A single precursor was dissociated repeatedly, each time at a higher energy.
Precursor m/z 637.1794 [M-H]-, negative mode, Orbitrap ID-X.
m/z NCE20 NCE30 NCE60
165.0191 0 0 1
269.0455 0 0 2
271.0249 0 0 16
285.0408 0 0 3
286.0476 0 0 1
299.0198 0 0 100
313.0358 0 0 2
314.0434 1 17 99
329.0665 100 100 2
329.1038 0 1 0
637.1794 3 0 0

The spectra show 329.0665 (C17H13O7-) as the strongest signal at low energy, with 299.0198 (C15H7O7-) taking its place at high energy.
FRAGMENTS	329.0665 C17H13O7-, 314.0434 C16H10O7-, 299.0198 C15H7O7-, 271.0249 C14H7O6-
FORMULA	C29H34O16
NAME	Ombuoside
SMILES	COc1cc(O)c2c(=O)c(OC3OC(COC4OC(C)C(O)C(O)C4O)C(O)C(O)C3O)c(-c3ccc(OC)c(O)c3)oc2c1
